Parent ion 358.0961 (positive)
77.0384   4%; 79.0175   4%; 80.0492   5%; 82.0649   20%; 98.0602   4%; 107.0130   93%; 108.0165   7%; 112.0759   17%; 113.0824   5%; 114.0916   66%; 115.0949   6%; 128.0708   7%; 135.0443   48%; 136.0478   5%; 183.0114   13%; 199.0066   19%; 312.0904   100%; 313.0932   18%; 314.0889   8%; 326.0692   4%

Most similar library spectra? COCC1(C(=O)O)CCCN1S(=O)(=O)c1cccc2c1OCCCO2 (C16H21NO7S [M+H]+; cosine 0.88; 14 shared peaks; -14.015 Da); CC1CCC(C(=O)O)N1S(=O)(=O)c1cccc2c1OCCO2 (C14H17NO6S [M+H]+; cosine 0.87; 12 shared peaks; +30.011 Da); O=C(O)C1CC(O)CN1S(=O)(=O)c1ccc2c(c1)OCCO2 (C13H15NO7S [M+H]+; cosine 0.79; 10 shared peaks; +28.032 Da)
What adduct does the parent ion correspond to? [M+H]+
Candidate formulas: C15H19NO7S (+1.7 ppm), C15H16FNO8 (+7.9 ppm), C12H21Cl2N3O5 (+8.4 ppm), C14H12FN9S (-9.0 ppm); 103 CHNOPSFCl formulas within 10 ppm
Identify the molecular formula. C15H19NO7S
MS2 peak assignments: 312.0904 C14H18NO5S+; 135.0443 C8H7O2+; 114.0916 C6H12NO+; 107.0130 C6H3O2+; 82.0649 C5H8N+
Annotated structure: COCC1(C(=O)O)CCCN1S(=O)(=O)c1cccc2c1OCCO2
Instrument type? Bruker timsTOF Pro 2
Which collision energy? 20/40/60 eV combined
Collision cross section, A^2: 166.9
